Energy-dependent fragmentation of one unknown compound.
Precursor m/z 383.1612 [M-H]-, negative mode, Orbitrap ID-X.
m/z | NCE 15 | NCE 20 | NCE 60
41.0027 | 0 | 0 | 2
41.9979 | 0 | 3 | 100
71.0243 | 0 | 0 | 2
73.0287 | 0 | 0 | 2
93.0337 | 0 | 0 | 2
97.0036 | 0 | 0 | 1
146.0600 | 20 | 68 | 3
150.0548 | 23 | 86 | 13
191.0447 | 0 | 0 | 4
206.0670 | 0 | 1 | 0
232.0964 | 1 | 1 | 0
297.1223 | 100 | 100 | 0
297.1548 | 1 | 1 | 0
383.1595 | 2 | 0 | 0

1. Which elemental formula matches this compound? C21H24N2O5
2. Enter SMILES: COC(=O)CCNC(=O)C(Cc1ccccc1)NC(=O)c1ccc(OC)cc1
